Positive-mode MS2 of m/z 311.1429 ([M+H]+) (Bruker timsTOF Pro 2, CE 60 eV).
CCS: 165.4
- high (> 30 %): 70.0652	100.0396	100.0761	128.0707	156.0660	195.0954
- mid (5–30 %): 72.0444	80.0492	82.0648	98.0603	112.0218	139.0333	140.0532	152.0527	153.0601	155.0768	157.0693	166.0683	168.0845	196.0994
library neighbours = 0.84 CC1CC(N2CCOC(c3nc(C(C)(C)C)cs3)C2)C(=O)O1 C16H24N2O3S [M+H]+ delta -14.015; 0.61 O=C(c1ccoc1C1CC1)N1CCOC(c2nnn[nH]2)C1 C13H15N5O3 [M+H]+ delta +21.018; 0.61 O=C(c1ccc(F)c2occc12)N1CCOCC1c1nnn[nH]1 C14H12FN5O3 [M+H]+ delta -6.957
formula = C15H22N2O3S
diagnostic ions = 100.0761 = methylene-morpholinium
groups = lactone; tertiary amine; morpholine; thiazole
smiles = CC(C)(C)c1csc(C2CN(C3CCOC3=O)CCO2)n1
